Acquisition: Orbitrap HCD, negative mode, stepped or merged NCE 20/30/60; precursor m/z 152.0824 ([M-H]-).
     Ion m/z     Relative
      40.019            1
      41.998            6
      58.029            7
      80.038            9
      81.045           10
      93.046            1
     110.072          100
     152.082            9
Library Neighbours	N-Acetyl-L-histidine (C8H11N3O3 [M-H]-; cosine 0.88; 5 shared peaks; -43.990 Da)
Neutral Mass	153.0902
Formula	C7H11N3O
Fragments	110.072 C5H8N3-, 81.045 C4H5N2-, 80.038 C4H4N2-, 58.029 C2H4NO-, 41.998 CNO-
Diagnostic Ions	41.998 = cyanate
Np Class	Alkaloids > Histidine alkaloids
Groups	amide, imidazole
Name	N-Acetylhistamine
Smiles	CC(=O)NCCc1cnc[nH]1
Reported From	Spinacia oleracea, Caenorhabditis elegans
